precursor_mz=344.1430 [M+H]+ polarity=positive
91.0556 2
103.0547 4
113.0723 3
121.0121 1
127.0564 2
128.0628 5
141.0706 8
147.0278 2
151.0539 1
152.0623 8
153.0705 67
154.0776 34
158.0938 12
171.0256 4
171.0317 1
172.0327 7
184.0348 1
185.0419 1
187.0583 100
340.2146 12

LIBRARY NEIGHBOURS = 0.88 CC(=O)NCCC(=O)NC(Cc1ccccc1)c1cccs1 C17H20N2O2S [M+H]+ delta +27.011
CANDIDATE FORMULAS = C18H21N3O2S (+0.8 ppm), C15H25ClF3NS (+2.6 ppm), C11H26N3O5PS (+7.7 ppm), C20H19F2NO2 (-7.8 ppm), C13H19F2N7S (-9.8 ppm); 59 CHNOPSFCl formulas within 10 ppm
FORMULA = C18H21N3O2S
FRAGMENTS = 187.0583 C12H11S+, 158.0938 C6H12N3O2+, 103.0547 C8H7+
SMILES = NC1CCN(C(=O)C(=O)NC(Cc2ccccc2)c2cccs2)C1
INSTRUMENT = Bruker timsTOF Pro 2
COLLISION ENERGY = stepped 20/40/60 eV
CCS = 249.9
